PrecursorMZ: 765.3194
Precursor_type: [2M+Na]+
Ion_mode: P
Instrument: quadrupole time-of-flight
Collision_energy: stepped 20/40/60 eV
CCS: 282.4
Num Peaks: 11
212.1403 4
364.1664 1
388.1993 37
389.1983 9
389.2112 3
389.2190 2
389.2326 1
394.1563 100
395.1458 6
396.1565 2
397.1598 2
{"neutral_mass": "371.1667", "formula": "C20H25N3O2S", "smiles": "CC(C)C1C(c2ccccc2)CCN1C(=O)Nc1nc2c(s1)COCC2"}
